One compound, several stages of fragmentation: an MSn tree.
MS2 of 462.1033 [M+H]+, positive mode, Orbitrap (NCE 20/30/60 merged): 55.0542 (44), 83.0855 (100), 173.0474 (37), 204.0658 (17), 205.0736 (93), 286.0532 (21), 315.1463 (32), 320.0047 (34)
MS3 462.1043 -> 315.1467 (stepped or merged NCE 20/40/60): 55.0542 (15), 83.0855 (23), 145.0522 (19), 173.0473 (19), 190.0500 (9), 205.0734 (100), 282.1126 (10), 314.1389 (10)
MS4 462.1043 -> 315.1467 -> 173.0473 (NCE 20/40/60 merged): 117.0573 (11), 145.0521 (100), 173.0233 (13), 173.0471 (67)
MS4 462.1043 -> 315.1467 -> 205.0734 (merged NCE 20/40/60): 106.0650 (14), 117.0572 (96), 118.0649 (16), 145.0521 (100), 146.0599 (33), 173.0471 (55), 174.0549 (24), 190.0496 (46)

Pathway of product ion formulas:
C22H24NO6S2+ -(C4H3O2S2)-> C18H21NO4+ -(C8H14O2)-> C10H7NO2+
C22H24NO6S2+ -(C4H3O2S2)-> C18H21NO4+ -(C7H10O)-> C11H11NO3+
Q: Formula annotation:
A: C22H23NO6S2
Q: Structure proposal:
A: COC(=O)c1c(C)oc2ccc(N(C(=O)C3CCCCC3)S(=O)(=O)c3cccs3)cc12
